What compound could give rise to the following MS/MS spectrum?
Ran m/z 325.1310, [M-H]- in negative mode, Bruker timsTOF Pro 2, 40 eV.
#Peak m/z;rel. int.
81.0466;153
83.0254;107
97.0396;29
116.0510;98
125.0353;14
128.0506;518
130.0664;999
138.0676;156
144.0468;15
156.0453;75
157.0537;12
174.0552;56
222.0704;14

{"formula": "C17H18N4O3", "smiles": "Cc1nnc(C2COCCN2C(=O)Cc2c[nH]c3ccccc23)o1"}
